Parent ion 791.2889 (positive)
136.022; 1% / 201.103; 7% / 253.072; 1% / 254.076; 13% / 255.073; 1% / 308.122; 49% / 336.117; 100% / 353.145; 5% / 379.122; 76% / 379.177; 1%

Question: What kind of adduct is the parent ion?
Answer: [2M+H]+
Question: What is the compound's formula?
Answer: C20H21N5O2S
Question: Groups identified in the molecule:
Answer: amide, imide, urea, thioether, benzene ring
Question: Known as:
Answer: {2-[(4,5-diphenyl-4H-1,2,4-triazol-3-yl)sulfanyl]-3-methylbutanoyl}urea
Question: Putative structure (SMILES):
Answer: CC(C)C(Sc1nnc(-c2ccccc2)n1-c1ccccc1)C(=O)NC(N)=O
Question: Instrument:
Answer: Bruker timsTOF Pro 2
Question: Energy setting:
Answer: 60 eV
Question: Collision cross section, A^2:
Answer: 273.9
